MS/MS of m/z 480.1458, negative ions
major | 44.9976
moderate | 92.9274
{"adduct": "[M+HCOO]-", "neutral_mass": "435.1477", "candidate_formulas": "C21H21N7O2S (-0.3 ppm), C19H26N5O3PS (-4.1 ppm), C20H26ClN5O2S (-4.5 ppm); 94 CHNOPSFCl formulas within 5 ppm", "formula": "C21H21N7O2S", "smiles": "O=S(=O)(c1ccccc1)N1CCCN(c2ccc3nnc(-c4cccnc4)n3n2)CC1", "instrument": "Orbitrap ID-X", "collision_energy": "NCE 15%"}
